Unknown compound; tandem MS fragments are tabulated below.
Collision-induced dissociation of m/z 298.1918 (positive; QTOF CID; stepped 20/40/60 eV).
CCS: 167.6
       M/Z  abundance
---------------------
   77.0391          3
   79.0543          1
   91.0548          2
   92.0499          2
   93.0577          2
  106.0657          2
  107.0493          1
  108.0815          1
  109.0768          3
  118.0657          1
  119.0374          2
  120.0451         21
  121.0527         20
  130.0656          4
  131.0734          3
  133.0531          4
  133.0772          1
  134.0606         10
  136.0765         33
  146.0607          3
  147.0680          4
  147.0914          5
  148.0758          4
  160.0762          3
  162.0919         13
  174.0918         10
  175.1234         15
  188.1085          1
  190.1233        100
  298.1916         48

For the [M+H]+ case the neutral comes to 298.1918 - 1.0073 = 297.1845 Da.
How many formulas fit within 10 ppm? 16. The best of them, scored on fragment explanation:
C10H25ClFN7 +0.4 ppm, 87%
C18H23N3O +1.4 ppm, 100%
C15H24FN3O2 -2.5 ppm, 93%
C15H27N3OS -10.0 ppm, 92%
Fragments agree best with C18H23N3O, which has 9 rings plus double bonds and a +1.4 ppm error.
Assign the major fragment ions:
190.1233 C12H16NO+, loss of C6H8N2
175.1234 C11H15N2+, loss of C7H9NO
174.0918 C11H12NO+, loss of C7H12N2
162.0919 C10H12NO+, loss of C8H12N2
147.0914 C9H11N2+, loss of C9H13NO
136.0765 C8H10NO+, loss of C10H14N2
134.0606 C8H8NO+, loss of C10H16N2
121.0527 C7H7NO+, loss of C11H17N2
120.0451 C7H6NO+, loss of C11H18N2
Solution: N-[1-(2-methoxyphenyl)piperidin-4-yl]-4-methylpyridin-2-amine (C18H23N3O), SMILES COc1ccccc1N1CCC(Nc2cc(C)ccn2)CC1.
